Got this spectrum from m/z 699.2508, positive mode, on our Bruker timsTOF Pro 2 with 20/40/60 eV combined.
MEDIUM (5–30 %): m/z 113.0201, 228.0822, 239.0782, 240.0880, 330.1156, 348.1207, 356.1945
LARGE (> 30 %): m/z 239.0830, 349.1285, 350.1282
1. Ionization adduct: [2M+H]+
2. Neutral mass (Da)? 349.1227
3. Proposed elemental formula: C20H16FN3O2
4. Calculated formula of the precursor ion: C40H33F2N6O4+
5. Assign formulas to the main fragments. 228.0822 C14H11FNO+
6. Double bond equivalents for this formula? 14
7. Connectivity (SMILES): c1cc(F)ccc1NC(=O)c1ccc(CNC(=O)c2ccncc2)cc1
